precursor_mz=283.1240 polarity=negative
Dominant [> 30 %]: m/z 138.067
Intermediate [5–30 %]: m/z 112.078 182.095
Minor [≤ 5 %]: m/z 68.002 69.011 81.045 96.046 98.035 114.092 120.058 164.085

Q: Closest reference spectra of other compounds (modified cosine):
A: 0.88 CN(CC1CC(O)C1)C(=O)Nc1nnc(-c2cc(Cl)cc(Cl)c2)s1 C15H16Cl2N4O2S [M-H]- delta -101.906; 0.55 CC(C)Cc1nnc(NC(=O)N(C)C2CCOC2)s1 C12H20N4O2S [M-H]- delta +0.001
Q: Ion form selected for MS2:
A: [M-H]-
Q: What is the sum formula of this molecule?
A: C12H20N4O2S
Q: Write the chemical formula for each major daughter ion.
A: 112.078 C6H10NO-, 96.046 C5H6NO-, 81.045 C4H5N2-
Q: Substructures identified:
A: alcohol, urea
Q: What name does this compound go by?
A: 3-methyl-1-[3-(propan-2-yl)-1,2,4-thiadiazol-5-yl]-3-{[(1s,3s)-3-hydroxycyclobutyl]methyl}urea
Q: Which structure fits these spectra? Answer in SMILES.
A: C(C1CC(O)C1)N(C)C(=O)Nc1nc(C(C)C)ns1
Q: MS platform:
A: Bruker timsTOF Pro 2
Q: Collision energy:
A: 60 eV
Q: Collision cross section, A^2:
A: 170.2
